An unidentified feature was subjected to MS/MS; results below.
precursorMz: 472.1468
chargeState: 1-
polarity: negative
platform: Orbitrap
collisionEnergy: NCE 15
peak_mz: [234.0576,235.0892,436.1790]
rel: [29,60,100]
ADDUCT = [M+Cl]-
FORMULA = C24H27N3O3S
SMILES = Cc1cccc(C)c1NC(=O)CC1SC(=Nc2ccccc2)N(CC2CCCO2)C1=O
